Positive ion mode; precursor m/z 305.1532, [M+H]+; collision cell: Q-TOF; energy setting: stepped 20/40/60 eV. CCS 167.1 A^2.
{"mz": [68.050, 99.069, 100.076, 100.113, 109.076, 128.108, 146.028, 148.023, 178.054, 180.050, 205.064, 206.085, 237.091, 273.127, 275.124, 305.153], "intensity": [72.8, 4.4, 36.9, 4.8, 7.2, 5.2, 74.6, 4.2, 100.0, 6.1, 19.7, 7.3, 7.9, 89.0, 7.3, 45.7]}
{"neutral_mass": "304.1457", "formula": "C13H24N2O4S", "smiles": "COC1CC(C(=O)N(C)CC2CCC2)N(S(C)(=O)=O)C1", "name": "(2R,4S)-N-(cyclobutylmethyl)-1-methanesulfonyl-4-methoxy-N-methylpyrrolidine-2-carboxamide"}
